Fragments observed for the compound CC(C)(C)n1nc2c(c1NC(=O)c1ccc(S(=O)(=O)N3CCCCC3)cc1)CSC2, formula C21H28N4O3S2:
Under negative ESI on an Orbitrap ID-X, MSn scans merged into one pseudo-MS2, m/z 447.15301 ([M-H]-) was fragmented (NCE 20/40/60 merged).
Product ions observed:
above 30% of base peak: m/z 166.00793 [C6H4N3OS-]; 243.04709; 299.10961; 331.09958 [C16H17N3O3S-]; 391.09025 [C17H19N4O3S2-]
5-30%: m/z 41.99839 [CNO-]; 108.02182; 135.00892; 138.01323 [C5H4N3S-]; 195.08364 [C9H13N3S-]; 224.08640 [C10H14N3OS-]; 242.03939 [C12H8N3OS-]; 447.15311 [C21H27N4O3S2-]
below 5%: m/z 108.00401; 110.00714 [C5H4NS-]; 146.02477
